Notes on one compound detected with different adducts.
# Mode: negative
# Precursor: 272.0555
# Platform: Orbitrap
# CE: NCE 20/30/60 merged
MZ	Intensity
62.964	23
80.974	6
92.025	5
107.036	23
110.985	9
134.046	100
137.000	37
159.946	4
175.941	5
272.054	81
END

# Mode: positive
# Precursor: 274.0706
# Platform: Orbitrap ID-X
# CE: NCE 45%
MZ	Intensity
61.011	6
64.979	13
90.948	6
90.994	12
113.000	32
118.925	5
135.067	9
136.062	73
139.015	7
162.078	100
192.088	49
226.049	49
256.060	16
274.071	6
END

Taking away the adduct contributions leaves 273.0628 from 272.0555 as [M-H]-; 273.0633 from 274.0706 as [M+H]+.
Q: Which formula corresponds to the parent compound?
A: C8H12N5O4P
Q: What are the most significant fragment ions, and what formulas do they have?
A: from the [M-H]- precursor, 110.985 CH4O4P-, 80.974 H2O3P-, 62.964 O2P-
Q: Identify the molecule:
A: Adefovir
Q: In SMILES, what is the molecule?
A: C(Cn1cnc2c(N)ncnc21)OCP(=O)(O)O
